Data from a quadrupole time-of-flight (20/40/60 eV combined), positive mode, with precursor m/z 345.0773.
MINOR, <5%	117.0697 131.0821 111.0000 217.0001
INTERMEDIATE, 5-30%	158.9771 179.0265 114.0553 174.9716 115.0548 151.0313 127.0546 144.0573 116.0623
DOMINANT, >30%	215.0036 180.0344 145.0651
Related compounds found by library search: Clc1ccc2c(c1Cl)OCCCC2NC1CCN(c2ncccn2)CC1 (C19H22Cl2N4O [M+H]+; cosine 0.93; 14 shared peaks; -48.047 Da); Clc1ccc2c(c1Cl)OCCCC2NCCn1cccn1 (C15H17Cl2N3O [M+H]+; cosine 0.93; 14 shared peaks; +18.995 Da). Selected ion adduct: [M+H]+. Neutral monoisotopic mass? 344.0694. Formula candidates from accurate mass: C15H18Cl2N2O3 (+1.7 ppm), C10H20N2O7S2 (-3.4 ppm), C11H16N6O3S2 (-7.3 ppm), C10H15ClF6N2O2 (-7.6 ppm); 117 CHNOPSFCl formulas within 10 ppm. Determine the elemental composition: C15H18Cl2N2O3. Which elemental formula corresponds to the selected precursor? C15H19Cl2N2O3+. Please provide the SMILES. C1(NC(=O)CNC(=O)CC)CCCOc2c1ccc(Cl)c2Cl.
